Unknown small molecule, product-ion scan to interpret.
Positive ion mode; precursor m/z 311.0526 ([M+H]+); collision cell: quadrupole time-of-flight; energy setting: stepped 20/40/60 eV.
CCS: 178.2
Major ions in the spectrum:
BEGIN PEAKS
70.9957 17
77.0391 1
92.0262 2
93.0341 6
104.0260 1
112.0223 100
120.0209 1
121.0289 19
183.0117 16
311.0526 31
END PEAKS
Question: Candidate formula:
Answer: C13H14N2O3S2
Question: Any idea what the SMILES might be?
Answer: Cc1nc(CNC(=O)c2ccc(S(C)(=O)=O)cc2)cs1
